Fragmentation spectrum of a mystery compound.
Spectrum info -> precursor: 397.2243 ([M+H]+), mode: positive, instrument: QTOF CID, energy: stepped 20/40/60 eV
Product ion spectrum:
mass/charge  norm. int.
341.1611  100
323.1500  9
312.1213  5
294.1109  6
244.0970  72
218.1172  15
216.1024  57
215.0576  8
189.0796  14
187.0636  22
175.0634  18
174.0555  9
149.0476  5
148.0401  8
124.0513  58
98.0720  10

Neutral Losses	C4H8 (butene) to 341.1611
Formula	C22H28N4O3
Smiles	C(=O)(Nc1cc(C)nn1C(C)(C)C)c1cc2c(OCC)cc3c(c2[nH]1)OC(C)C3
